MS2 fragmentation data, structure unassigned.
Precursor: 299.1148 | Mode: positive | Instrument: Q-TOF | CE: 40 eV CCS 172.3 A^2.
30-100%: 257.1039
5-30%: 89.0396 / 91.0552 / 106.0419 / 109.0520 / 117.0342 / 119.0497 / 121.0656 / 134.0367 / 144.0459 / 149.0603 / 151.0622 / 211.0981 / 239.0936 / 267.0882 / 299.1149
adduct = [M+H]+
formula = C15H14N4O3
smiles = COC(=O)c1ccc(C)c(Oc2cc(C)nc3ncnn23)c1
name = methyl 4-methyl-3-({5-methyl-[1,2,4]triazolo[1,5-a]pyrimidin-7-yl}oxy)benzoate
